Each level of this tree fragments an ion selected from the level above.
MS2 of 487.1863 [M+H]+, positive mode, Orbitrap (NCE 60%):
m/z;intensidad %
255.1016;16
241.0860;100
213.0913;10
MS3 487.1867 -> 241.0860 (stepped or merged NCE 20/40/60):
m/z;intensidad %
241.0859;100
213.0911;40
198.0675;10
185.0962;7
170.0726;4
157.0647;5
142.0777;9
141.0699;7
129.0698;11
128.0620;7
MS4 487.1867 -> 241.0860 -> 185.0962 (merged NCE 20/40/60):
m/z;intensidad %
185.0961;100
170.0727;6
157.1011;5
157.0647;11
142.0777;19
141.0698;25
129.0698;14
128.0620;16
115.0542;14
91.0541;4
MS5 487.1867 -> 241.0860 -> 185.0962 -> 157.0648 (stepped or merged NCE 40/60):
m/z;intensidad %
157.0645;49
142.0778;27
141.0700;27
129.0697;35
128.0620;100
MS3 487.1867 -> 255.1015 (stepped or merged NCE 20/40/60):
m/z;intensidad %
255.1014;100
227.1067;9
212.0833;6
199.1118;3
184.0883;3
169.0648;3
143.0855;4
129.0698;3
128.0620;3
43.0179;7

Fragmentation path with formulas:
C28H27N2O6+ -(C13H14N2O3)-> C15H13O3+ -(C2O2)-> C13H13O+ -(C2H4)-> C11H9O+
C28H27N2O6+ -(C12H12N2O3)-> C16H15O3+
What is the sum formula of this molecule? C28H26N2O6. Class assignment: Phenylpropanoids and polyketides > Coumarins and derivatives. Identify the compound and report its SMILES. Cc1oc2cc3oc(=O)c(CCC(=O)NC(Cc4c[nH]c5ccccc45)C(=O)O)c(C)c3cc2c1C. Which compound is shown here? EiM07-28450.
